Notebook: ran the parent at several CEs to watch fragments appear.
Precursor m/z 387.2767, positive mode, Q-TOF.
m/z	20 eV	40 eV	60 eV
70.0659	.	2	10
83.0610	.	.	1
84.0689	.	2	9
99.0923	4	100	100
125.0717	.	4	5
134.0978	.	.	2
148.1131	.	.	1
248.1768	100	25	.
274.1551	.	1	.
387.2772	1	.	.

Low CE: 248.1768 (C14H22N3O+) most intense. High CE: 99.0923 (C5H11N2+) most intense.
- Which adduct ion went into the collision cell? [M+H]+
- Assign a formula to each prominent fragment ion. 248.1768 C14H22N3O+, 99.0923 C5H11N2+
- Which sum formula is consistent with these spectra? C22H34N4O2
- What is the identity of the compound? 4-{[(2,3-dimethylphenyl)carbamoyl]methyl}-N-(4-methylcyclohexyl)piperazine-1-carboxamide
- Report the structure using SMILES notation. N(C(=O)N1CCN(CC(=O)Nc2cccc(C)c2C)CC1)C1CCC(C)CC1
